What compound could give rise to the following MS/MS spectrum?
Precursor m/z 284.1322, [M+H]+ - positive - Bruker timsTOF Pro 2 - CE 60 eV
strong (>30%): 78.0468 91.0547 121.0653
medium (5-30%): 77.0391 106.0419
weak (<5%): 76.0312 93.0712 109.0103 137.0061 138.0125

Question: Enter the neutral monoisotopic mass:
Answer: 283.1242
Question: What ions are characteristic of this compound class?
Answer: 91.0547 = benzyl/tropylium, 77.0391 = phenyl
Question: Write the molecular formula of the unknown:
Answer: C14H21NO3S
Question: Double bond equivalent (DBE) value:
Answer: 5
Question: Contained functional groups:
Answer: amide, methoxy, benzene ring
Question: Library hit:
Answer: 2-[(3-methoxyphenyl)methanesulfinyl]-N-propylpropanamide
Question: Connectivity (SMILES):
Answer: CCCNC(=O)C(C)S(=O)Cc1cccc(OC)c1
